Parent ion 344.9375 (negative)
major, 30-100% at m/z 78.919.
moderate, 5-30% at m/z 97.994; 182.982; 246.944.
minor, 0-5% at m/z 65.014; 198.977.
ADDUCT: [M-H]-
FORMULA: C11H11BrN2O2S2
PRECURSOR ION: C11H10BrN2O2S2-
DIAGNOSTIC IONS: 78.919 = bromide
GROUPS: sulfonamide, benzene ring, thiazole, aryl bromide
SMILES: Cc1cc(S(=O)(=O)Nc2nccs2)c(C)cc1Br
INSTRUMENT: Orbitrap ID-X
COLLISION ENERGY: NCE 60%
